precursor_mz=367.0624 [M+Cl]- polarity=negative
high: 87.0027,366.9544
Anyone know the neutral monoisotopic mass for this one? 332.0928. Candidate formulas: C17H17ClN2O3 (+0.7 ppm), C15H13FN4O4 (+2.8 ppm), C13H18F2N4S2 (-3.3 ppm); 38 CHNOPSFCl formulas within 5 ppm. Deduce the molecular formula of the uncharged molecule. C17H17ClN2O3. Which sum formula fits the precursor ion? C17H17Cl2N2O3-. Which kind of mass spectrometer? Orbitrap ID-X. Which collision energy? NCE 15%.
